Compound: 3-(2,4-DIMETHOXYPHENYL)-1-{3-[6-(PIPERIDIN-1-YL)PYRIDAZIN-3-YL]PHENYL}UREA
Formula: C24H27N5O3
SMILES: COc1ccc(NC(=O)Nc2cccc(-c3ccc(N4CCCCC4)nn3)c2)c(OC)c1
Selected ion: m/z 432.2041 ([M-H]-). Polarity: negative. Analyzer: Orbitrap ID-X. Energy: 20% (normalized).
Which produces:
       m/z       Int.
=====================
  253.1450        100
  152.0709         35
  137.0475         18
  297.1344          4
  122.0243          2
